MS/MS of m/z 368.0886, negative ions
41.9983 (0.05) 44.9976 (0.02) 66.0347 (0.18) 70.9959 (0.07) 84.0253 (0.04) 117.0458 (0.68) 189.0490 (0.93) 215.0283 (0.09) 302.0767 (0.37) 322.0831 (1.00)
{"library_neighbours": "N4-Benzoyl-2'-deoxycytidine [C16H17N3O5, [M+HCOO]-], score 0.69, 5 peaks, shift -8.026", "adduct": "[M+HCOO]-", "formula": "C15H15F2N3OS", "smiles": "Cc1csc(-c2ccc(NC(=O)N3CCC(F)(F)C3)cc2)n1", "instrument": "Orbitrap ID-X, MSn scans merged into one pseudo-MS2", "collision_energy": "NCE 15/20/40/60 merged"}
